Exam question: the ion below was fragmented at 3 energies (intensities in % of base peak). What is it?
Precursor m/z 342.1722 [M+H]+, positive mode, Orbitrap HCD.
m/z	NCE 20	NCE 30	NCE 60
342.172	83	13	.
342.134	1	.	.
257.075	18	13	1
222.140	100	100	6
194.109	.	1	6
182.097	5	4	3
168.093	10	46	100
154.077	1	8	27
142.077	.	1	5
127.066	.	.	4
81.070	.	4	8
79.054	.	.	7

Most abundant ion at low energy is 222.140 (C12H17FN3+); at high energy it is 168.093 (C8H11FN3+).
Question: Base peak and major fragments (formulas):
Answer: 222.140 C12H17FN3+, 168.093 C8H11FN3+, 154.077 C7H9FN3+
Question: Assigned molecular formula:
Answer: C18H20FN5O
Question: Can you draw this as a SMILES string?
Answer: CCc1ncnc(N2CCCC(COc3cc(C#N)ccn3)C2)c1F
